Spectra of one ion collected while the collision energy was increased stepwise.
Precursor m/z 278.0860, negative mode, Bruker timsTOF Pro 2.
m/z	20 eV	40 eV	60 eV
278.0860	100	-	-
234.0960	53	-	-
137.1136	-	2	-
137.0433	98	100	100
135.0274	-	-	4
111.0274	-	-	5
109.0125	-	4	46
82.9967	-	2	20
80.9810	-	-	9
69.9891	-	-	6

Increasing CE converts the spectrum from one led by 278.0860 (C14H16NO3S-) to one led by 137.0433 (C8H9S-).
Which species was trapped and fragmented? [M-H]-. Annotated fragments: 234.0960 C13H16NOS-; 137.0433 C8H9S-; 109.0125 C6H5S-; 82.9967 C4H3S-. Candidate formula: C14H17NO3S. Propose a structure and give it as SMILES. O=C(O)C1CCN(C(=O)c2cc3c(s2)CCCC3)C1.
